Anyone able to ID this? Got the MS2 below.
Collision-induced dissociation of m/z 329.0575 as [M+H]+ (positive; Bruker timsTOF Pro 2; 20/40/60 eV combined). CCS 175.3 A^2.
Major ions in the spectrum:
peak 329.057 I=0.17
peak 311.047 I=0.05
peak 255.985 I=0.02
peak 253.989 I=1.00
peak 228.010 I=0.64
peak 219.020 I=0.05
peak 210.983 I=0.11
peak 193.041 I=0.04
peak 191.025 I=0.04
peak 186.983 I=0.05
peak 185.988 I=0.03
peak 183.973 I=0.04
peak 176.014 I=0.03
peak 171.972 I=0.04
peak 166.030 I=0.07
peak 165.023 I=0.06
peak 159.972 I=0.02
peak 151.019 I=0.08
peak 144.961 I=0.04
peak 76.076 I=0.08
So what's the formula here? C13H14Cl2N4O2. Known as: 1-[1-(2,4-dichlorophenyl)-1H-pyrazol-3-yl]-3-(3-hydroxypropyl)urea. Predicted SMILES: O=C(NCCCO)Nc1ccn(-c2ccc(Cl)cc2Cl)n1.
